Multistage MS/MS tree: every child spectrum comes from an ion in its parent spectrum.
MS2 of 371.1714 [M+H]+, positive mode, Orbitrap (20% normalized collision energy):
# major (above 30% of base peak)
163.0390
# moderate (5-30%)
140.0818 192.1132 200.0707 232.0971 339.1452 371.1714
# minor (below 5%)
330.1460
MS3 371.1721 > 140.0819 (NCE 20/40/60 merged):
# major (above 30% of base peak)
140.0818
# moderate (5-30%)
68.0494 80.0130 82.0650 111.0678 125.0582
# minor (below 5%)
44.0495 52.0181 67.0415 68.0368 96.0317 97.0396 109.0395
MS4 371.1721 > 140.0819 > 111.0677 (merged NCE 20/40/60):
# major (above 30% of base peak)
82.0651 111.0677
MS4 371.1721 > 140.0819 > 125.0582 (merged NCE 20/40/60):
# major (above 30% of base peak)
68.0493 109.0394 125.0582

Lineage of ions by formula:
C19H23N4O4+ -(C13H13NO3)-> C6H10N3O+ -(HN2)-> C6H9NO+
C19H23N4O4+ -(C13H13NO3)-> C6H10N3O+ -(CH3)-> C5H7N3O+
{"formula": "C19H22N4O4", "smiles": "COC(=O)c1ccccc1C(=O)N1CCC(Oc2ccc(N(C)C)nn2)C1"}
